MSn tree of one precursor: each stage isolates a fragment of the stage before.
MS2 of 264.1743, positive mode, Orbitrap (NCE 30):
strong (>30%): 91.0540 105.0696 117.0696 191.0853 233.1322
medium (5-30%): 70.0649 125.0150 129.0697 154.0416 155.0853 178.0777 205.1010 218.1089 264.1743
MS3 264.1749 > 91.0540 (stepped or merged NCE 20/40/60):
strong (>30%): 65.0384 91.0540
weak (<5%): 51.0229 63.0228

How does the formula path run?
C19H22N+ -(C12H15N)-> C7H7+
- Ion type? [M+H]+
- What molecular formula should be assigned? C19H21N
- Which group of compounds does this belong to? Dibenzocycloheptenes
- Annotated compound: nortriptyline
- Compound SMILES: CNCCC=C1c2ccccc2CCc2ccccc21
